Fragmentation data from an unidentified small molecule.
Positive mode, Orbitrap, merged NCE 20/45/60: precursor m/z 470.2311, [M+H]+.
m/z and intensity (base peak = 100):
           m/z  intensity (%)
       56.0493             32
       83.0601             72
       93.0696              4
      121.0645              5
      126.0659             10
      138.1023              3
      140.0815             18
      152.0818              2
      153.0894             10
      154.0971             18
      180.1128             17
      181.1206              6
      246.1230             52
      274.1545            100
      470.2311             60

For [M+H]+ the neutral molecule weighs 470.2311 - 1.0073 = 469.2238.
Taking C25H32ClN5O2 from the 78 candidates at 5 ppm (-1.3 ppm error, RDBE 12).
Subformula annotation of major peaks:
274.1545 C15H20N3O2+, loss of C10H13ClN2
246.1230 C13H16N3O2+, loss of C12H17ClN2
154.0971 C7H12N3O+, loss of C18H21ClN2O
83.0601 C4H7N2+, loss of C21H26ClN3O2
56.0493 C3H6N+, loss of C22H27ClN4O2
Here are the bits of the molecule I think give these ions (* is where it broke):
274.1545 *CCCn1nc(CC)n(CCOc2ccccc2)c1=O
246.1230 *Cn1nc(CC)n(CCOc2ccccc2)c1=O
83.0601 *N1CCN(*)CC1
Matched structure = nefazodone, C25H32ClN5O2, CCc1nn(CCCN2CCN(c3cccc(Cl)c3)CC2)c(=O)n1CCOc1ccccc1
Class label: Organoheterocyclic compounds > Diazinanes > Piperazines
